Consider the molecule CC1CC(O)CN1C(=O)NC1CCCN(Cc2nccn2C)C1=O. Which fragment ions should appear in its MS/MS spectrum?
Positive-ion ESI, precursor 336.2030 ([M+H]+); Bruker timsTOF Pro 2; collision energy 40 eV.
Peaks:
86.024:4 [C3H4NO2+] 95.061:100 [C5H7N2+] 102.092:2 [C5H12NO+] 125.072:6 [C6H9N2O+] 153.067:7 [C7H9N2O2+] 235.119:50 [C11H15N4O2+]
